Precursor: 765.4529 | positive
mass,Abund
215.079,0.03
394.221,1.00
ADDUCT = [2M+Na]+
FORMULA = C20H29N5O2
GROUPS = amide; pyrrolidine; imidazole; pyrazole
SMILES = CCn1ccnc1C1OCCC1C(=O)N1CCCC1c1c(C)nn(C)c1C
INSTRUMENT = Bruker timsTOF Pro 2
COLLISION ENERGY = 60 eV
CCS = 272.7
